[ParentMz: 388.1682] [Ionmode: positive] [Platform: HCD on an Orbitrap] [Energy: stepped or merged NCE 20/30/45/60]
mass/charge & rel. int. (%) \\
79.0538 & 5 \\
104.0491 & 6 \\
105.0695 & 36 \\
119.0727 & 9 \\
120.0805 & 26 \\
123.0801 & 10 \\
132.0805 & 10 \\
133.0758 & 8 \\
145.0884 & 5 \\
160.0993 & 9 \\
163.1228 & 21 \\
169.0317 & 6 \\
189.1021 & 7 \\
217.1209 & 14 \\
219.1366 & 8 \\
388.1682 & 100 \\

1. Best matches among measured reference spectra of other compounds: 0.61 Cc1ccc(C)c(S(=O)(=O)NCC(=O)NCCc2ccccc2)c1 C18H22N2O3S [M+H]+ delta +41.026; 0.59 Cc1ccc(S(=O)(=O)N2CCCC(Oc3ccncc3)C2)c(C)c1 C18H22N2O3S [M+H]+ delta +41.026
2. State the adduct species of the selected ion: [M+H]+
3. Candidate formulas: C13H19F6N7 (+0.8 ppm), C12H21N9O6 (-1.4 ppm), C20H25N3O3S (-1.9 ppm), C12H24ClF6N5 (-3.9 ppm), C17H26FN3O4S (-4.9 ppm); 49 CHNOPSFCl formulas within 5 ppm
4. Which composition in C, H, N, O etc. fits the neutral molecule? C20H25N3O3S
5. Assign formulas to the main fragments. 217.1209 C12H15N3O+, 163.1228 C10H15N2+, 160.0993 C10H12N2+, 133.0758 C8H9N2+, 132.0805 C9H10N+, 120.0805 C8H10N+, 119.0727 C8H9N+, 105.0695 C8H9+
6. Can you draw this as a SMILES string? Cc1ccc(C)c(S(=O)(=O)NCC(=O)N2CCN(c3ccccc3)CC2)c1
